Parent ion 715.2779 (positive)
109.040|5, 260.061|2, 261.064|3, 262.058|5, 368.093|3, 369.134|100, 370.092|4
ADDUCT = [2M+Na]+
FORMULA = C17H19FN4O3
SMILES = CC1CN(C(=O)c2cn(CC3(C)COC3)nn2)c2cccc(F)c2O1
INSTRUMENT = Bruker timsTOF Pro 2
COLLISION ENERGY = 60 eV
CCS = 267.6
